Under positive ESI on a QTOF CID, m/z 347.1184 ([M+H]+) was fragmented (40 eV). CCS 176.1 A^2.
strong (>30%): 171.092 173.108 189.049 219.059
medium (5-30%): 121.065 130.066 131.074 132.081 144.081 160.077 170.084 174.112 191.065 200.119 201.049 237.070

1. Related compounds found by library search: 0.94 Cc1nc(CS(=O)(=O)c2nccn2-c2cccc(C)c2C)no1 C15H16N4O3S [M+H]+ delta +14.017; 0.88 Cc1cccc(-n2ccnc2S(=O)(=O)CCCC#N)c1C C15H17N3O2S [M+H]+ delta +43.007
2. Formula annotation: C16H18N4O3S
3. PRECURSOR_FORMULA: C16H19N4O3S+
4. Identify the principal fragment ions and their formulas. 237.070 C11H13N2O2S+, 219.059 C11H11N2OS+, 201.049 C11H9N2S+, 191.065 C10H11N2S+, 189.049 C10H9N2S+, 173.108 C11H13N2+, 171.092 C11H11N2+
5. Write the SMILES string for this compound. CCc1nc(CS(=O)(=O)c2nccn2-c2cccc(C)c2C)no1
